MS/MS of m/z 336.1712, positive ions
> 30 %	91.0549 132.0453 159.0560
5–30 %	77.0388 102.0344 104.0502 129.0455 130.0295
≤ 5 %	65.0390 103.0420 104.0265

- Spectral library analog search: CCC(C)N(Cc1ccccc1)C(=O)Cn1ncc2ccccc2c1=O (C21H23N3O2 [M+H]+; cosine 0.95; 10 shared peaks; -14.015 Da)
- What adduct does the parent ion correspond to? [M+H]+
- Possible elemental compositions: C20H21N3O2 (+1.6 ppm), C14H26ClN3O4 (+8.2 ppm), C11H24F3N3O5 (-8.6 ppm), C13H26N3O5P (+8.7 ppm); 36 CHNOPSFCl formulas within 10 ppm
- Formula: C20H21N3O2
- Can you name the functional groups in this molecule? amide, benzene ring
- Suggested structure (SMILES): CC(C)N(Cc1ccccc1)C(=O)Cn1ncc2ccccc2c1=O
- Instrument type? Bruker timsTOF Pro 2
- CE: 60 eV
- CCS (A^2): 178.6
